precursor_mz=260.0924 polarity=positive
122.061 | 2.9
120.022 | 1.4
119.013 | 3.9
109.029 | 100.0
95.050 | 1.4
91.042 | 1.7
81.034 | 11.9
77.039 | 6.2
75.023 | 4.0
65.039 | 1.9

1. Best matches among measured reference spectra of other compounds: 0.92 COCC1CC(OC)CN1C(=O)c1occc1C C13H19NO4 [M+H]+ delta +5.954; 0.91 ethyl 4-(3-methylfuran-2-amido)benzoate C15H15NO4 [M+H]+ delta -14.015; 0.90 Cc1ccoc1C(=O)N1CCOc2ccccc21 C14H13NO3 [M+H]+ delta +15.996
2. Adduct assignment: [M+H]+
3. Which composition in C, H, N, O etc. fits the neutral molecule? C14H13NO4
4. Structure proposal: COC(=O)c1ccc(NC(=O)c2occc2C)cc1
5. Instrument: Bruker timsTOF Pro 2
6. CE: 60 eV
7. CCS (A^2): 160.3
